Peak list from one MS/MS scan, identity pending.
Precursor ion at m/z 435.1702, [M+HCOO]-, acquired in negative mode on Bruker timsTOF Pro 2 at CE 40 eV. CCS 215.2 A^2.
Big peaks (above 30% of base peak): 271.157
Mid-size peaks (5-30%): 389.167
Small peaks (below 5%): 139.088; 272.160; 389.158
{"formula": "C19H26N4O3S", "smiles": "Cc1nc2cc(C(=O)NC3CCCCC3N)ccc2n1C1CCS(=O)(=O)C1"}
